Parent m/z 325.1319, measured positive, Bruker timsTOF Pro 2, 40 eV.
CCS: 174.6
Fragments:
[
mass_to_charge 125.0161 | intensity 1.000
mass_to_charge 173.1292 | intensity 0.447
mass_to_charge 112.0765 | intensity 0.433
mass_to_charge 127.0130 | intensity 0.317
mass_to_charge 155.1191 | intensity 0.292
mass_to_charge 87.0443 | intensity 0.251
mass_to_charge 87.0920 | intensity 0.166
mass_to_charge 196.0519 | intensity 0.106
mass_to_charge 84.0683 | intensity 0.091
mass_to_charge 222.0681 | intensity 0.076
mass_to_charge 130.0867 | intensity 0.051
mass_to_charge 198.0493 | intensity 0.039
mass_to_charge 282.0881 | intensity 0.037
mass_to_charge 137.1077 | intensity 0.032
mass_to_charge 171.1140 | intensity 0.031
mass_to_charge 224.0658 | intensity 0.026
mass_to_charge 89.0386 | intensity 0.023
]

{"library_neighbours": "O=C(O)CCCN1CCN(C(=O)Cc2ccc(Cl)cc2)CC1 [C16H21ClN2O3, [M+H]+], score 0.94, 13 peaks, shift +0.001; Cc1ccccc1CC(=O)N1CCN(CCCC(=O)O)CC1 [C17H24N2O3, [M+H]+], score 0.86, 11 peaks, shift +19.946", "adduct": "[M+H]+", "neutral_mass": "324.1241", "candidate_formulas": "C16H21ClN2O3 (+1.7 ppm), C14H20N4O3S (-3.0 ppm), C15H26Cl2O3 (-3.9 ppm), C10H22ClN6O2P (+4.9 ppm), C13H20F3N2O2P (+9.8 ppm); 49 CHNOPSFCl formulas within 10 ppm", "formula": "C16H21ClN2O3", "fragments": "173.1292 C8H17N2O2+, 155.1191 C8H15N2O+, 125.0161 C7H6Cl+, 112.0765 C6H10NO+, 87.0443 C4H7O2+", "rdbe": "7", "smiles": "O=C(O)CCCN1CCN(C(=O)Cc2ccccc2Cl)CC1"}
